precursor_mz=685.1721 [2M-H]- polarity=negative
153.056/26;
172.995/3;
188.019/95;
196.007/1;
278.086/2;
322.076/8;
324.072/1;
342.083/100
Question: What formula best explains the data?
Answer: C15H18FNO5S
Question: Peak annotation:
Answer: 322.076 C15H16NO5S-, 153.056 C8H9O3-
Question: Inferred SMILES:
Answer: CS(=O)(=O)c1ccc(F)c(NC(=O)CC2(C(=O)O)CCCC2)c1
Question: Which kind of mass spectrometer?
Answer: Bruker timsTOF Pro 2
Question: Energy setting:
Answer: 20/40/60 eV combined
Question: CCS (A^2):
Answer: 247.5
